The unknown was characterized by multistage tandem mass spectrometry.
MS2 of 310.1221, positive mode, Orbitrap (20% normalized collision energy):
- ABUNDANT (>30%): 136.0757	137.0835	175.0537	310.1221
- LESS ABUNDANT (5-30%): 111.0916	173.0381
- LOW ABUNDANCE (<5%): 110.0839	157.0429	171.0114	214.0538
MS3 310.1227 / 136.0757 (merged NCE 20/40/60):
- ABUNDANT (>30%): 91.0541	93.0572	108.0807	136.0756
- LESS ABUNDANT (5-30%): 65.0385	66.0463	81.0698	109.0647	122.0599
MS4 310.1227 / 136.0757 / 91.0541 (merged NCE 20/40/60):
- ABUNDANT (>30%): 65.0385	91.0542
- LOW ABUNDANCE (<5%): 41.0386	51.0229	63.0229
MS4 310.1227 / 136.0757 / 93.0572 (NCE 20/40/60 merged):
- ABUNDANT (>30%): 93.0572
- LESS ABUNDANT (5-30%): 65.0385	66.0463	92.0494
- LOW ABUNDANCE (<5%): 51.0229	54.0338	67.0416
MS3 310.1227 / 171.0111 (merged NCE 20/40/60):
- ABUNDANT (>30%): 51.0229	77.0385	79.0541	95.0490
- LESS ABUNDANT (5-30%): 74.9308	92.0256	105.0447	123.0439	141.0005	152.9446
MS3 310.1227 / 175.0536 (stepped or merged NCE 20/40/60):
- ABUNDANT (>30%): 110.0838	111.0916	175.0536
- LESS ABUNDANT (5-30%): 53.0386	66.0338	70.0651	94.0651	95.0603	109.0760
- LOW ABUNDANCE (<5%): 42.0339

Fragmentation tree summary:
C14H20N3O3S+, minus C6H10N2O2S gives C8H10NO+, minus CH3NO gives C7H7+
C14H20N3O3S+, minus C6H10N2O2S gives C8H10NO+, minus C2H3O gives C6H7N+
C14H20N3O3S+, minus C7H13N3 gives C7H7O3S+
C14H20N3O3S+, minus C8H9NO gives C6H11N2O2S+
1. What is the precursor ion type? [M+H]+
2. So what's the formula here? C14H19N3O3S
3. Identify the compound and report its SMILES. CCc1ccc(O)c(NS(=O)(=O)c2c(C)nn(C)c2C)c1
